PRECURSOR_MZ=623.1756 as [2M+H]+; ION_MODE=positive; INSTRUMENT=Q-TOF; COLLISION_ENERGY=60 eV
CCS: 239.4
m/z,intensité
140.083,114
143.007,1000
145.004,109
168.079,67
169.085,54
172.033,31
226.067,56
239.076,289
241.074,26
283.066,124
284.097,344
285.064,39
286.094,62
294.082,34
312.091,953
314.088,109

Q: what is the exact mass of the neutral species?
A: 311.0837
Q: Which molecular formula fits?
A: C14H15ClFN3O2
Q: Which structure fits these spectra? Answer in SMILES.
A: O=C1NCC2CN(Cc3cc(F)ccc3Cl)CCN2C1=O
Q: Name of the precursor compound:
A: 8-[(2-chloro-5-fluorophenyl)methyl]-octahydro-1H-[1,4]diazino[1,2-a]pyrazine-3,4-dione
